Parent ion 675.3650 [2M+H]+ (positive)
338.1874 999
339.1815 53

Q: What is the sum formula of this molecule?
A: C20H23N3O2
Q: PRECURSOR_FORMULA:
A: C40H47N6O4+
Q: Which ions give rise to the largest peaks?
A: 338.1874 C20H24N3O2+
Q: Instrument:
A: Bruker timsTOF Pro 2
Q: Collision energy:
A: 40 eV
Q: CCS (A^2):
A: 264.3
